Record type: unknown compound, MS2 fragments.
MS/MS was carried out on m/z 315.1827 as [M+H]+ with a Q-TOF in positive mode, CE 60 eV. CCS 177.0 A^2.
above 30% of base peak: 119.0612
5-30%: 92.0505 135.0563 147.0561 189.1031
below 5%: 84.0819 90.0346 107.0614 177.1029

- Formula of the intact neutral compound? C17H22N4O2
- Functional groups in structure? benzene ring; imidazole
- Can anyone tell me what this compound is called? 1-[(3-tert-butyl-1,2,4-oxadiazol-5-yl)methyl]-3-propyl-2,3-dihydro-1H-1,3-benzodiazol-2-one
- 2D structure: CC(C)(C)c1noc(Cn2c(=O)n(CCC)c3ccccc32)n1
